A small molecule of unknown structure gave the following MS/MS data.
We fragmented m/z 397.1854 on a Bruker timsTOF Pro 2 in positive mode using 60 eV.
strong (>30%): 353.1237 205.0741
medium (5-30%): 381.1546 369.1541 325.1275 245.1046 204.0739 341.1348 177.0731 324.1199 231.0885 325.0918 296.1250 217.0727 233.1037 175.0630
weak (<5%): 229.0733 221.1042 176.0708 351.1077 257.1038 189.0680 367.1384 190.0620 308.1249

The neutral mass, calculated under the [M+H]+ assumption, is 397.1854 - 1.0073 = 396.1781 Da.
104 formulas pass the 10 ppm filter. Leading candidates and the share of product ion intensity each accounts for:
C12H23F3N10S +0.3 ppm, 93%
C15H25N8O3P -1.5 ppm, 95%
C19H23F3N4O2 +2.1 ppm, 97%
C17H20N10O2 +2.7 ppm, 99%
Although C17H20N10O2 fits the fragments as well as C19H23F3N4O2 does, the formula is C19H23F3N4O2 (+2.1 ppm, RDBE 9).
The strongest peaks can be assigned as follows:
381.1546 C18H20F3N4O2+, loss of CH4
369.1541 C17H20F3N4O2+, loss of ethylene (C2H4)
353.1237 C16H16F3N4O2+, loss of C3H8
341.1348 C16H18F3N3O2+, loss of C3H6N
325.1275 C15H16F3N4O+, loss of C4H8O
245.1046 C12H13N4O2+, loss of C7H11F3
231.0885 C11H11N4O2+, loss of C8H13F3
Formula C19H23F3N4O2 - structure COc1cc2nc(N3CCC(C(F)(F)F)C4(CCC4)C3)nc(N)c2cc1OC.
